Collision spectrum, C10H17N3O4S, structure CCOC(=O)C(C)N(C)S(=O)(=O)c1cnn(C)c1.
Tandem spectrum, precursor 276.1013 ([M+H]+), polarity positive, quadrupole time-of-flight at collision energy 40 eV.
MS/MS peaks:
```
145.0072	100
97.0402	16
81.0453	13
138.0226	12
82.0536	12
117.9969	2
```
